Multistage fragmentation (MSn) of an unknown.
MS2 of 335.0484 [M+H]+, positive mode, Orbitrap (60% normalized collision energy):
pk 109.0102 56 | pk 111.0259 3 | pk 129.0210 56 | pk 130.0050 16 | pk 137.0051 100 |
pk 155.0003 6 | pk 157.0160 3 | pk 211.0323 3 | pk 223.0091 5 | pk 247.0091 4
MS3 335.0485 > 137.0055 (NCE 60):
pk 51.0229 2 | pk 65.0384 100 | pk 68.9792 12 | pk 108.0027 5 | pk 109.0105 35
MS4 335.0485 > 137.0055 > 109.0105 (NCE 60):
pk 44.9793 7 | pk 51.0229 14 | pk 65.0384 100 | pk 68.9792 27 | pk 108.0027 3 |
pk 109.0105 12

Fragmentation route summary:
C13H12ClN6OS+ -(C6H7ClN6)-> C7H5OS+ -(CO)-> C6H5S+
{"formula": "C13H11ClN6OS", "smiles": "O=C(CC(c1ccsc1)n1cnnn1)Nc1ccc(Cl)cn1"}
